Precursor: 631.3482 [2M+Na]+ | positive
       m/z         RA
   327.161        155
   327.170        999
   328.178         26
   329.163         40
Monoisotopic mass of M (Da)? 304.1787. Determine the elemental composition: C17H24N2O3. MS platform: Bruker timsTOF Pro 2. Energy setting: 20 eV. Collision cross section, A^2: 263.0.
